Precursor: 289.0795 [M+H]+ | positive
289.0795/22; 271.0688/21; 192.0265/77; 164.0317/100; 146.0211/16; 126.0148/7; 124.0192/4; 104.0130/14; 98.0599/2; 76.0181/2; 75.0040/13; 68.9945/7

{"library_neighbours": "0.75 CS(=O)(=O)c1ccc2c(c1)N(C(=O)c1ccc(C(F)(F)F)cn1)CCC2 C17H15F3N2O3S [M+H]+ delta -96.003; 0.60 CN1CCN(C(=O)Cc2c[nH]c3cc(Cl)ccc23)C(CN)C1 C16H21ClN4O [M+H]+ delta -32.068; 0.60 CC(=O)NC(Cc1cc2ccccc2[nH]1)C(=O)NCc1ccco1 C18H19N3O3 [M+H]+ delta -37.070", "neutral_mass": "288.0722", "formula": "C12H11F3N2O3", "rdbe": "7", "smiles": "O=C(O)C1CCN(C(=O)c2ccc(C(F)(F)F)cn2)C1", "instrument": "Orbitrap ID-X, MSn scans merged into one pseudo-MS2", "collision_energy": "merged NCE 20/30/40/60"}
